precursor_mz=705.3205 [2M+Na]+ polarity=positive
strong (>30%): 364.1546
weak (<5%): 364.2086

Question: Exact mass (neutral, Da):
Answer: 341.1652
Question: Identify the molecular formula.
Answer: C18H20FN5O
Question: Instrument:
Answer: Bruker timsTOF Pro 2
Question: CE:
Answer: 60 eV
Question: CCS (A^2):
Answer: 247.3
